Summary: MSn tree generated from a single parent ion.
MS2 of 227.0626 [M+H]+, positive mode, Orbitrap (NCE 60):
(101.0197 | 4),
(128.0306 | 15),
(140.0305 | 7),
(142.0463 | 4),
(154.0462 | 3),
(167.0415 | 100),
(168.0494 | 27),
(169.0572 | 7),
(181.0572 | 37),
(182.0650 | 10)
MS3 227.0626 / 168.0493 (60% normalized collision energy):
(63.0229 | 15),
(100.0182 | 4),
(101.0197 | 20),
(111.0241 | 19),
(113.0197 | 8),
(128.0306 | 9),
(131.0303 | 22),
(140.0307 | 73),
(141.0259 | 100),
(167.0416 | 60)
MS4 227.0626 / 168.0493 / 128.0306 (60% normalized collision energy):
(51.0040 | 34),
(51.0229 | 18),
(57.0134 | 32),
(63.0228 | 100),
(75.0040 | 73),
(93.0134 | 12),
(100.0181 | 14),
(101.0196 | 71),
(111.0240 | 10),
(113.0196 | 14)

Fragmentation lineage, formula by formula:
C10H9F2N2O2+, minus C2H3O2 gives C8H6F2N2+, minus C2H2N gives C6H4F2N+
Formula	C10H8F2N2O2
Smiles	Cc1nc2cc(F)c(F)cc2n1CC(=O)O
